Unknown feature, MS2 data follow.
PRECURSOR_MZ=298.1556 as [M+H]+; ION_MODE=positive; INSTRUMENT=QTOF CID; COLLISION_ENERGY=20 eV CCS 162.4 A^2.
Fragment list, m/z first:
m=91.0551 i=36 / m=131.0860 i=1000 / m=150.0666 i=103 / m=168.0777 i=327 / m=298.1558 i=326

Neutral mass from [M+H]+: 298.1556 - 1.0073 = 297.1483 Da.
Of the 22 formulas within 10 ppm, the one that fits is C17H19N3O2 (+2.0 ppm, RDBE 10).
Candidate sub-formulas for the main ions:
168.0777 C7H10N3O2+, loss of C10H10
150.0666 C7H8N3O+, loss of C10H12O
131.0860 C10H11+, loss of C7H9N3O2
91.0551 C7H7+, loss of C10H13N3O2; benzyl/tropylium
Substructure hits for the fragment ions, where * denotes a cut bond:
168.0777 *N(C)C(=O)c1ccnc(OC)n1
150.0666 *CN(C)C(=O)c1ccnc(*)n1
131.0860 *CC1CCc2ccccc21
91.0551 *Cc1ccccc1*
In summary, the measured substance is C(C1CCc2ccccc21)N(C)C(=O)c1ccnc(OC)n1, of composition C17H19N3O2.
